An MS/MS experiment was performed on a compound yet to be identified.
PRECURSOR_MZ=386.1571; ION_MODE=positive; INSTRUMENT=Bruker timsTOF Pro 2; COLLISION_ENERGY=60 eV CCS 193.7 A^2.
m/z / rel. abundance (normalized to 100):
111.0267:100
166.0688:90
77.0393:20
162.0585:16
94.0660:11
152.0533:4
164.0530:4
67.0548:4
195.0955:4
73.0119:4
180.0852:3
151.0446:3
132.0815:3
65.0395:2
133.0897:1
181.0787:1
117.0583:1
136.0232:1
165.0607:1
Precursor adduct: [M+H]+
Anyone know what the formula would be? C17H27N3O3S2
Putative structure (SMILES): CCc1nc2c(s1)C(N(C)C(=O)CN(C)C1CCS(=O)(=O)C1)CCC2
